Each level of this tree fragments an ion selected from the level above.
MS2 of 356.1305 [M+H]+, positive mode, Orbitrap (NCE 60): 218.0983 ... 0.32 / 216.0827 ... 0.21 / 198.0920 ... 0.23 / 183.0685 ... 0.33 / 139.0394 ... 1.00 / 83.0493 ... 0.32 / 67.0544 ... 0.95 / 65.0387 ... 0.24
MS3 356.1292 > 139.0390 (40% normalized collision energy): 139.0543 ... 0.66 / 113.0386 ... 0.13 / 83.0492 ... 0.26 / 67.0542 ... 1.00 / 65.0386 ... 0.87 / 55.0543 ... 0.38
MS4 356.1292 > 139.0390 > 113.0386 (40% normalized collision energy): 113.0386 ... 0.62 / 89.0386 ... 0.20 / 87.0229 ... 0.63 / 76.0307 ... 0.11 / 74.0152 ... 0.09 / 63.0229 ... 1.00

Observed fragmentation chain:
C20H19FNO4+ -(C13H12FNO)-> C7H7O3+
1. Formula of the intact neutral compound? C20H18FNO4
2. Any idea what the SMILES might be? COc1cccc(-c2ccc(NC(=O)C3=C(C(=O)O)CCC3)c(F)c2)c1
3. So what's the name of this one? Vidofludimus
